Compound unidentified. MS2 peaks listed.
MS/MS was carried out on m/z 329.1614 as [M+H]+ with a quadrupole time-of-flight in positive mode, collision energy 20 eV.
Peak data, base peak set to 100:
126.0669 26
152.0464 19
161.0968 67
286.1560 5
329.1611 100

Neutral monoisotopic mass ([M+H]+): 329.1614 - 1.0073 = 328.1541 Da
For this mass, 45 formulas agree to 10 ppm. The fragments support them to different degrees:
C10H20N10OS -0.3 ppm, 100%
C14H21FN4O4 -1.7 ppm, 100%
C17H20N4O3 +1.8 ppm, 100%
Tied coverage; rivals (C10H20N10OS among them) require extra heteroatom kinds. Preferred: C17H20N4O3, +1.8 ppm, RDBE 10.
Identify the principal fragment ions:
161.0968 C11H13O+, loss of C6H8N4O2
152.0464 C6H6N3O2+, loss of C11H15NO
126.0669 C5H8N3O+, loss of C12H13NO2
With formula C17H20N4O3, the structure that explains the spectrum is COc1ccc(C(NC(=O)Nc2cncnc2OC)C2CC2)cc1.
